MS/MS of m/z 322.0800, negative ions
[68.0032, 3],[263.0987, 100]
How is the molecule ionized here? [M-H]-
Neutral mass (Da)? 323.0875
Neutral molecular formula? C13H17N5OS2
Precursor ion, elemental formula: C13H16N5OS2-
Compound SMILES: Cc1nc2c(s1)C(N(C)CC(=O)Nc1nncs1)CCC2
Instrument: Bruker timsTOF Pro 2
CE: 40 eV
CCS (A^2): 178.1
